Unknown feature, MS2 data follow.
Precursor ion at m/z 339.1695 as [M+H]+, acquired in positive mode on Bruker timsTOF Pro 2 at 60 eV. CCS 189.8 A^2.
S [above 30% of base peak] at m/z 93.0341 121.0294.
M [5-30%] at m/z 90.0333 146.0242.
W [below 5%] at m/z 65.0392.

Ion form [M+H]+; neutral M computed as 339.1695 - 1.0073 = 338.1622.
Searched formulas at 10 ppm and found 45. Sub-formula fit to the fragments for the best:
C15H23ClN6O +0.1 ppm, 100%
C14H23N6O2P +0.6 ppm, 100%
C13H19FN8O2 +2.1 ppm, 100%
C20H22N2O3 -2.4 ppm, 100%
Result: C20H22N2O3 (-2.4 ppm, RDBE 11). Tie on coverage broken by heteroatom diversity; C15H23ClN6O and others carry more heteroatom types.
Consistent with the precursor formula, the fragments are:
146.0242 C8H4NO2+, loss of C12H19NO
121.0294 C7H5O2+, loss of C13H18N2O
93.0341 C6H5O+, loss of C14H18N2O2
90.0333 C6H4N+, loss of C14H19NO3
65.0392 C5H5+, loss of C15H18N2O3
Fragment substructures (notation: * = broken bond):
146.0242 *C(=O)Nc1ccccc1C(*)=O
121.0294 *Oc1cccc(C(*)=O)c1
93.0341 *Oc1cccc(*)c1
90.0333 *Nc1ccccc1*
The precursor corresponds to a C20H22N2O3 species with structure NC(=O)c1ccccc1NC(=O)c1cccc(OC2CCCCC2)c1.
